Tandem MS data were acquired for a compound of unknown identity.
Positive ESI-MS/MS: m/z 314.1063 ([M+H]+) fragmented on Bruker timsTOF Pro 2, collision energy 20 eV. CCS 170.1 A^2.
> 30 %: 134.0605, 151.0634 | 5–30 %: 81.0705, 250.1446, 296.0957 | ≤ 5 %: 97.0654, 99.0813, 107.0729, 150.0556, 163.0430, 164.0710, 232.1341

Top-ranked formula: C14H19NO5S
Q: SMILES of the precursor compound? O=S(=O)(CC1CCCCO1)N(C)c1ccc(C(=O)O)cc1
